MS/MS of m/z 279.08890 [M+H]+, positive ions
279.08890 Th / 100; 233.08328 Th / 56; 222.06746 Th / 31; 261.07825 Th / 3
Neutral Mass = 278.0815
Candidate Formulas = C12H11FN4O3 (+0.4 ppm), C13H15N2O3P (-1.5 ppm), C12H19FO2S2 (+2.1 ppm), C11H18O6S (-2.8 ppm), C7H14F4N4OS (-3.0 ppm); 18 CHNOPSFCl formulas within 5 ppm
Formula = C12H11FN4O3
Neutral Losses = H2O (water) to 261.07825; CH2O2 (formic acid (or H2O + CO)) to 233.08328
Groups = carboxylic acid; amide; benzene ring; aryl fluoride
Name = 2-{[1-(4-fluorophenyl)-5-methyl-1H-1,2,4-triazol-3-yl]formamido}acetic acid
Smiles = Cc1nc(C(=O)NCC(=O)O)nn1-c1ccc(F)cc1
Instrument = Orbitrap ID-X
Collision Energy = NCE 15%
